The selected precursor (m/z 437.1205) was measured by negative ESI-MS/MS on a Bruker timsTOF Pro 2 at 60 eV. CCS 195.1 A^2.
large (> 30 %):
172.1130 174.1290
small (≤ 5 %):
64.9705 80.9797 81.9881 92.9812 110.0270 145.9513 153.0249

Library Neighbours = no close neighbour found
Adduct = [M+HCOO]-
Neutral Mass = 392.1228
Formula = C19H24N2O3S2
Fragments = 174.1290 C12H16N-, 172.1130 C12H14N-, 81.9881 C4H2S-, 64.9705 HO2S-
Smiles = C1Cc2cc(C(C)(C)C)ccc2N1S(=O)(=O)c1ccc(CNC(C)=O)s1
